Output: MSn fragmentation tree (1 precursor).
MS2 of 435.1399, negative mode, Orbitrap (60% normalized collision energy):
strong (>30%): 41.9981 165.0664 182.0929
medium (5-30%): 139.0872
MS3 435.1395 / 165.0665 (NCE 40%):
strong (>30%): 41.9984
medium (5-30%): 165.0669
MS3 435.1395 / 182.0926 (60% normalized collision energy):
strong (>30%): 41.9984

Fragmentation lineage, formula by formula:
C19H18F3N6O3-, minus C11H9F3N4O gives C8H9N2O2-
C19H18F3N6O3-, minus C11H6F3N3O gives C8H12N3O2-
Question: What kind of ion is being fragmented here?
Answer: [M-H]-
Question: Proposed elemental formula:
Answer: C19H19F3N6O3
Question: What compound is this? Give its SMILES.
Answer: C1CC(CNC(=O)Nc2ccn(-c3cccc(C(F)(F)F)c3)n2)C2(C1)NC(=O)NC2=O
